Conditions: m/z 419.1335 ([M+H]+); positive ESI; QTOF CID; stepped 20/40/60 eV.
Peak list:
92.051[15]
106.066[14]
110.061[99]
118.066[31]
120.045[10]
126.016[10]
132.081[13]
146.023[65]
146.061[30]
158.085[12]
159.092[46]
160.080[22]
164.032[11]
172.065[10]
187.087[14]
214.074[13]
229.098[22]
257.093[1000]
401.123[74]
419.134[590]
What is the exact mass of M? 418.1253. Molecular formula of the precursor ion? C20H18F3N4O3+. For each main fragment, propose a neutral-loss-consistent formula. 401.123 C20H16F3N4O2+; 257.093 C14H13N2O3+; 146.023 C8H4NO2+. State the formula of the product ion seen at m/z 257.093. C14H13N2O3+. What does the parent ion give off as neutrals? H2O (water) to 401.123. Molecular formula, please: C20H17F3N4O3. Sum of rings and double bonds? 13. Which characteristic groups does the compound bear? amide, benzene ring, pyridine, trifluoromethyl. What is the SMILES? Cc1noc(C)c1CC(=O)Nc1cccc(C(=O)Nc2cc(C(F)(F)F)ccn2)c1.
